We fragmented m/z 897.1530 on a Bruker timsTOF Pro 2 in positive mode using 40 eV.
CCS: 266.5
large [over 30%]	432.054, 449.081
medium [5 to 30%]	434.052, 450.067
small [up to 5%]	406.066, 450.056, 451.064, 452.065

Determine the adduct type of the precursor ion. [2M+H]+
What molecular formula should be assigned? C18H17ClN6O4S
RDBE: 13
